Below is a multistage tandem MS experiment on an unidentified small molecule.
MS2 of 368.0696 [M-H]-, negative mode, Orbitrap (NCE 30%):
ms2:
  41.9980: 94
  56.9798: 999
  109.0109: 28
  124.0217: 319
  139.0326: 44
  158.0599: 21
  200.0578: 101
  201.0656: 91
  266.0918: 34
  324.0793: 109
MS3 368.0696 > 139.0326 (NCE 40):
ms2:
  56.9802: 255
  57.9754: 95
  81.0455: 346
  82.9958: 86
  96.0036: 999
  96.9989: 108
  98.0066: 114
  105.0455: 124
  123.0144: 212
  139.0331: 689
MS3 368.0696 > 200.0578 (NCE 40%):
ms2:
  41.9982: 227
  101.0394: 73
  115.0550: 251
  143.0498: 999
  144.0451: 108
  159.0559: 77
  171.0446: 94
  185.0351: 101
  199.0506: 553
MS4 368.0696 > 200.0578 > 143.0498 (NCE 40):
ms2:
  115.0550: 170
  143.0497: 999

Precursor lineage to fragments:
C18H14N3O4S- -(C12H7NO4)-> C6H7N2S-
C18H14N3O4S- -(C7H6NO2S)-> C11H8N2O2- -(CHN2O)-> C10H7O-
Give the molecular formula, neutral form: C18H15N3O4S. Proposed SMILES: CC(=NNC(=O)c1c(-c2ccccc2)noc1C)c1ccc(C(=O)O)s1.
